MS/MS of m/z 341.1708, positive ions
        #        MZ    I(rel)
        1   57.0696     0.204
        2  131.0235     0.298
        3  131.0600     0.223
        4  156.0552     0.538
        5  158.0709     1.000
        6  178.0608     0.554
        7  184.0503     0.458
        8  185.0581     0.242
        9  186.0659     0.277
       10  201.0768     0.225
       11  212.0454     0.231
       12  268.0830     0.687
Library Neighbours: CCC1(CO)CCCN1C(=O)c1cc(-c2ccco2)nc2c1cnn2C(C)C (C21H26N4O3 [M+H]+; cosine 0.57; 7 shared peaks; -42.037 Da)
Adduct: [M+H]+
Formula: C17H20N6O2
Smiles: C(C)CCNC(=O)c1cnn(-c2cc(-c3nc(C)no3)ccn2)c1C
Name: N-BUTYL-5-METHYL-1-[4-(3-METHYL-1,2,4-OXADIAZOL-5-YL)PYRIDIN-2-YL]-1H-PYRAZOLE-4-CARBOXAMIDE
Instrument: Orbitrap ID-X
Collision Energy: NCE 60
